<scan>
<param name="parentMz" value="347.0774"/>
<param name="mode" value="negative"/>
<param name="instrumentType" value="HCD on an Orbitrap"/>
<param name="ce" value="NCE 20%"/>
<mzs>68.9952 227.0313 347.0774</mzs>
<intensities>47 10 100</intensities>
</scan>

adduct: [M-H]-
candidate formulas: C13H27Cl2O2PS (+0.1 ppm), C11H9FN10O3 (+1.0 ppm), C10H22ClFN4O2S2 (-2.9 ppm), C16H11F3N4O2 (+3.6 ppm), C21H14ClFN2 (+4.9 ppm); 59 CHNOPSFCl formulas within 5 ppm
formula: C16H11F3N4O2
rdbe: 12
groups: amide, benzene ring, pyridine, trifluoromethyl
smiles: Cc1ccc(-c2noc(-c3ccccc3NC(=O)C(F)(F)F)n2)cn1
